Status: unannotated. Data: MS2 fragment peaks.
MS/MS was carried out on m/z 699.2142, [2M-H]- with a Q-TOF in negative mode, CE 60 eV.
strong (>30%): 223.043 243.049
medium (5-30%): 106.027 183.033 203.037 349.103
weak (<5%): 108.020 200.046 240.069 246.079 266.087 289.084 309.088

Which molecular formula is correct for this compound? C15H13F3N6O
Annotation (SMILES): FC(F)(F)C1(c2nc(-c3ncc[nH]3)no2)CCN(c2ccccn2)C1
